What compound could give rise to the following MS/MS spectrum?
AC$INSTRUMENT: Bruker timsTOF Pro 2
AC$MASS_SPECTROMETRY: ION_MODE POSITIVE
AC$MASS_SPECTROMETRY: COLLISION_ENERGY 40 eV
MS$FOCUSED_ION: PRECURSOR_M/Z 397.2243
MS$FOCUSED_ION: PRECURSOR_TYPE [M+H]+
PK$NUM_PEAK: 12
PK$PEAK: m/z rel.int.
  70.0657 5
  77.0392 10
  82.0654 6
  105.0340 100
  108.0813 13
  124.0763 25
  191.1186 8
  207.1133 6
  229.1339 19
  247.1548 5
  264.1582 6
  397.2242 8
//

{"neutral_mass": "396.2161", "precursor_ion": "C22H29N4O3+", "fragments": "229.1339 C14H17N2O+; 124.0763 C7H10NO+; 108.0813 C7H10N+; 105.0340 C7H5O+; 77.0392 C6H5+", "diagnostic_ions": "105.0340 = benzoyl; 77.0392 = phenyl; 70.0657 = pyrrolinium (proline/pyrrolidine immonium)", "formula": "C22H28N4O3", "rdbe": "11", "groups": "amide; tertiary amine; benzene ring; piperazine; pyrrolidine", "smiles": "Cc1noc(C)c1C(C)C(=O)NCC1CN(C(=O)c2ccccc2)C2CCN1C2", "name": "N-({4-benzoyl-1,4-diazabicyclo[3.2.1]octan-2-yl}methyl)-2-(3,5-dimethyl-1,2-oxazol-4-yl)propanamide"}
